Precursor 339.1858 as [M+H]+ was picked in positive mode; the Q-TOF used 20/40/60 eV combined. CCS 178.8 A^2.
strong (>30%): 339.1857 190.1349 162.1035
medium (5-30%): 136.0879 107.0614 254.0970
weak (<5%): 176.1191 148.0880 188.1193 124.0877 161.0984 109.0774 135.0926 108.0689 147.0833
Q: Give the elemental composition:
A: C16H26N4O2S
Q: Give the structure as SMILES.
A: C1CCCC1NS(=O)(=O)C1CCCN(c2nc(C)cc(C)n2)C1
